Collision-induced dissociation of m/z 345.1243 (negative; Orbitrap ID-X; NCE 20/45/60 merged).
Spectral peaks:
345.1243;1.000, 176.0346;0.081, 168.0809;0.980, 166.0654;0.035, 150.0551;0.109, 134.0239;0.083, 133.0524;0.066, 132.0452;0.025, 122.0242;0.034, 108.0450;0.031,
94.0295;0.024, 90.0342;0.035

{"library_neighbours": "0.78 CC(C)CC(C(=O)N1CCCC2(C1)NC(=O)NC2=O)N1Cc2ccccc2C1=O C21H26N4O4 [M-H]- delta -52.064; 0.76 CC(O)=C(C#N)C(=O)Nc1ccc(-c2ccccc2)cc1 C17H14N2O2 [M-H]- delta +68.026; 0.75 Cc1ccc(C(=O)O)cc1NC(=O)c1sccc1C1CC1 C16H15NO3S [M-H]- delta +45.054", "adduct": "[M-H]-", "neutral_mass": "346.1317", "formula": "C21H18N2O3", "groups": "amide; carbamate; benzene ring", "smiles": "c1cccc(N(C(=O)Oc2cccc(NC(C)=O)c2)c2ccccc2)c1", "name": "3-(acetylamino)phenyl diphenylcarbamate"}
